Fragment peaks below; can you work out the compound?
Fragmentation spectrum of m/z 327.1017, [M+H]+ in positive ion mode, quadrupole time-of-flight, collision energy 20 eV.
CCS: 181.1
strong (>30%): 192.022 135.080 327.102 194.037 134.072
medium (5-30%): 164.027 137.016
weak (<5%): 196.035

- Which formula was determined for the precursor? C17H16ClN4O+
- Interpret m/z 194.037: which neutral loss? C7H7N3
- Neutral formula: C17H15ClN4O
- List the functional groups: tertiary amine, benzene ring, pyrimidine, aryl chloride
- Structure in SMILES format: Clc1ccc(-c2nc(CN3CCc4cncnc4C3)co2)cc1
